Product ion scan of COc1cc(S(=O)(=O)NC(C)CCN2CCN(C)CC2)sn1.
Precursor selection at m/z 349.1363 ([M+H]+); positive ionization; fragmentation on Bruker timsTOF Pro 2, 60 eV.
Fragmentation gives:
70.066	42
70.983	9
83.061	7
83.991	100
84.082	4
97.077	5
98.085	31
98.978	75
100.994	3
101.108	5
111.092	3
113.108	11
114.001	61
116.017	10
177.963	42
221.005	5
Ion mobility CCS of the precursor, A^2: 177.4
